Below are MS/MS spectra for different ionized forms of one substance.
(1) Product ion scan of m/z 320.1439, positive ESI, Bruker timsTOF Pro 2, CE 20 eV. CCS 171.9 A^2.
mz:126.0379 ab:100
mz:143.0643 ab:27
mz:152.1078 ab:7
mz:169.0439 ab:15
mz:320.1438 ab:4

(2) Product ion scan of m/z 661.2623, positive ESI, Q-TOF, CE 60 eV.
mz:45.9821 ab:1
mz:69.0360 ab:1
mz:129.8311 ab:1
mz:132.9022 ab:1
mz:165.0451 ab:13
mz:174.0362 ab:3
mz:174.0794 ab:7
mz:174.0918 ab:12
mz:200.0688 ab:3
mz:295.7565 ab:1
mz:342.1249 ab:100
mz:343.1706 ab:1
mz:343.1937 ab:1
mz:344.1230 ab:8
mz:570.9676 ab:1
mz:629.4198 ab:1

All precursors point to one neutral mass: 319.1366 from 320.1439 as [M+H]+, 319.1365 from 661.2623 as [2M+Na]+.
{"formula": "C16H21N3O2S", "fragments": "from the [M+H]+ precursor, 169.0439 C7H9N2OS+; 152.1078 C9H14NO+; 143.0643 C6H11N2S+; 126.0379 C6H8NS+", "name": "3-[1-(2-methyl-1,3-thiazol-4-yl)ethyl]-1-[2-(2-methylphenoxy)ethyl]urea", "smiles": "c1(C)ccccc1OCCNC(=O)NC(C)c1csc(C)n1"}
